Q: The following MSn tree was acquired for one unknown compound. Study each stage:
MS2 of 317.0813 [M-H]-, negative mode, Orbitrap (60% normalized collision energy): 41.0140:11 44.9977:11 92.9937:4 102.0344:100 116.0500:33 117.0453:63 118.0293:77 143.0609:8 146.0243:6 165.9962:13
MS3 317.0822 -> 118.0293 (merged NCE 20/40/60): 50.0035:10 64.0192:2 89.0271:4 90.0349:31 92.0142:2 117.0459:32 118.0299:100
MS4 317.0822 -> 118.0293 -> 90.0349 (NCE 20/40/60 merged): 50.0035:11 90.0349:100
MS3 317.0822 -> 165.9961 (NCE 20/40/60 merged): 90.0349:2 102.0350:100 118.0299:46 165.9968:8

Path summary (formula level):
C13H13N6O2S- -(C6H9N5)-> C7H4NO2S-
1. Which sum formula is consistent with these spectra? C13H14N6O2S
2. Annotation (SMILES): N#Cc1ccc(S(=O)(=O)NC2CCc3nnnn3CC2)cc1
